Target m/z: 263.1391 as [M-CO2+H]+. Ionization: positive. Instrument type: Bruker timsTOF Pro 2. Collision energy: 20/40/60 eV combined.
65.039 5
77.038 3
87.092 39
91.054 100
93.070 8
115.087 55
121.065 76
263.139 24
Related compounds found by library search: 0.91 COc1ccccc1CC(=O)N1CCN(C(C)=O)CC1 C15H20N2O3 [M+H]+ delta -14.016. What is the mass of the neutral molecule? 306.1216. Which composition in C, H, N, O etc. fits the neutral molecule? C15H18N2O5. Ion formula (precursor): C14H19N2O3+. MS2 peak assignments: 121.065 C8H9O+, 115.087 C5H11N2O+, 93.070 C7H9+, 91.054 C7H7+, 87.092 C4H11N2+, 77.038 C6H5+, 65.039 C5H5+. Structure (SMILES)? COc1ccccc1CC(=O)N1CCN(C(=O)C(=O)O)CC1.
